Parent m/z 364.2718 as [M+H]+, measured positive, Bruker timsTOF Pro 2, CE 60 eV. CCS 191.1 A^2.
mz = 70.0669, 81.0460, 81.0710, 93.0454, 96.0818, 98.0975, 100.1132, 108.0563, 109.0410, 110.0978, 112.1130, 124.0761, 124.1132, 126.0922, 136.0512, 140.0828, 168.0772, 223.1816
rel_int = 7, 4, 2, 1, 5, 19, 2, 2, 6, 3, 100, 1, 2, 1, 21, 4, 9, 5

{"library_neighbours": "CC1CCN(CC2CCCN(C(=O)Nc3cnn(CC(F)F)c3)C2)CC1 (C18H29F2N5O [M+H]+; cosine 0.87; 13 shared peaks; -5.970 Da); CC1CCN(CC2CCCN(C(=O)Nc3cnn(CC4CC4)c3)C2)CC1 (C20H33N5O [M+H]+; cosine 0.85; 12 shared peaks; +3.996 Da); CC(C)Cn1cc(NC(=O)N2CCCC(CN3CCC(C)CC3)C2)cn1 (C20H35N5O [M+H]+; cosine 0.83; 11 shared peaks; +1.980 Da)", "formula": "C19H33N5O2", "fragments": "168.0772 C7H10N3O2+, 136.0512 C6H6N3O+, 112.1130 C7H14N+, 98.0975 C6H12N+, 70.0669 C4H8N+", "smiles": "COCCn1cc(NC(=O)N2CCCC(CN3CCC(C)CC3)C2)cn1"}
